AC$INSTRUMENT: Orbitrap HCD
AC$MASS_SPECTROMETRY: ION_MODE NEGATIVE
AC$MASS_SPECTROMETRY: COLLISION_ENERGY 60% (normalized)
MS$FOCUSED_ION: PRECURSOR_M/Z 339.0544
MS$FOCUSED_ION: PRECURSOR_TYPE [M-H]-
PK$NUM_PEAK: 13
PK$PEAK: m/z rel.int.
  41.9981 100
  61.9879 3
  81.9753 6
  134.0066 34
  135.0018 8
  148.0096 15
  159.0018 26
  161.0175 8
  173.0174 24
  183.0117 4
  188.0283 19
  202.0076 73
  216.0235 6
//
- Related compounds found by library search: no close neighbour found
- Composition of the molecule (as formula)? C16H12N4O3S
- MS2 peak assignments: 216.0235 C10H6N3OS-; 202.0076 C9H4N3OS-; 188.0283 C9H6N3S-; 41.9981 CNO-
- What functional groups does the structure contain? amide, pyridine, furan, thiophene, pyrimidine
- Annotation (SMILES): O=C(Cn1cnc2c(sc3ncccc32)c1=O)NCc1ccco1
